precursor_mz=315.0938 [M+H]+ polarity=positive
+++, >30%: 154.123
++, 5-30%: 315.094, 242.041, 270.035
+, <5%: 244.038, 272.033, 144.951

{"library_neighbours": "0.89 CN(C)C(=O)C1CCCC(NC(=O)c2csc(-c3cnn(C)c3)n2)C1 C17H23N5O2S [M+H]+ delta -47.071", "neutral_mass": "314.0856", "candidate_formulas": "C14H19ClN2O2S (+3.0 ppm), C12H15FN4O3S (+5.2 ppm), C9H19FN4O3S2 (-5.5 ppm); 67 CHNOPSFCl formulas within 10 ppm", "formula": "C14H19ClN2O2S", "precursor_ion": "C14H20ClN2O2S+", "fragments": "270.035 C12H13ClNO2S+; 242.041 C11H13ClNOS+; 154.123 C9H16NO+", "neutral_losses": "C2H7N (dimethylamine or ethylamine) to 270.035", "smiles": "CN(C)C(=O)C1CCCC(NC(=O)c2sccc2Cl)C1", "name": "3-chloro-N-[3-(dimethylcarbamoyl)cyclohexyl]thiophene-2-carboxamide", "instrument": "Bruker timsTOF Pro 2", "collision_energy": "20 eV", "ccs": "169.5"}
